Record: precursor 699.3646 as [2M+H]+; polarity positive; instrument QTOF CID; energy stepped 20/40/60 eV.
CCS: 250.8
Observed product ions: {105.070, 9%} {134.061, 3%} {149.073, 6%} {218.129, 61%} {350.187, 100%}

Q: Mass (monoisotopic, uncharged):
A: 349.1790
Q: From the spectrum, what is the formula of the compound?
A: C21H23N3O2
Q: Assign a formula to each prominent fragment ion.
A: 350.187 C21H24N3O2+; 218.129 C12H16N3O+; 105.070 C8H9+
Q: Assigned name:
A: N-{2-methyl-6-[3-(propan-2-yl)-1,2,4-oxadiazol-5-yl]phenyl}-2-(4-methylphenyl)acetamide
Q: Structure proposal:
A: Cc1ccc(CC(=O)Nc2c(C)cccc2-c2nc(C(C)C)no2)cc1
